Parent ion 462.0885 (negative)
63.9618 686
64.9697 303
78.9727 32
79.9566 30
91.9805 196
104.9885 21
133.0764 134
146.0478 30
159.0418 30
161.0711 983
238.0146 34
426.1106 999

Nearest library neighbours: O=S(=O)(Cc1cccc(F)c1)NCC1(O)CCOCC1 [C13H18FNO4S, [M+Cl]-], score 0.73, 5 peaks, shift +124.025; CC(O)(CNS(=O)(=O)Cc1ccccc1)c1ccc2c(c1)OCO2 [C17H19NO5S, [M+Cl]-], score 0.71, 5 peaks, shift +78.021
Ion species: [M+Cl]-
Which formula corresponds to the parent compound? C19H20F3N3O3S
Please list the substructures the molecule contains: sulfonamide; benzene ring; furan; pyrazole; trifluoromethyl
Connectivity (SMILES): C(F)(F)(F)c1ccc(CS(=O)(=O)NCCn2nc(C)c(-c3ccco3)c2C)cc1
Which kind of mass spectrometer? Orbitrap ID-X
Energy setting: stepped or merged NCE 15/20/60
